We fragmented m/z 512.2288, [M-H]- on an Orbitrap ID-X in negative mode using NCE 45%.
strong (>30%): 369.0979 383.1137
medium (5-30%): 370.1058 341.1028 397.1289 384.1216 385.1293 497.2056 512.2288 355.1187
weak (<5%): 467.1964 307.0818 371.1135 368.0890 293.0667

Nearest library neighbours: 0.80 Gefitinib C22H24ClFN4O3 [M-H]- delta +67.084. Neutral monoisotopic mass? 513.2376. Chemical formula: C29H31N5O4. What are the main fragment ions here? 497.2056 C28H27N5O4-, 397.1289 C23H17N4O3-, 385.1293 C22H17N4O3-, 383.1137 C22H15N4O3-, 369.0979 C21H13N4O3-, 355.1187 C21H15N4O2-, 341.1028 C20H13N4O2-, 307.0818 C16H11N4O3-. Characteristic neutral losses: CH3 (a methyl radical) to 497.2056. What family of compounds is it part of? Benzene and substituted derivatives / Anilides. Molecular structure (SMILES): COc1cc2c(Nc3ccc(NC(=O)c4ccccc4)cc3)ncnc2cc1OCCCN1CCOCC1.
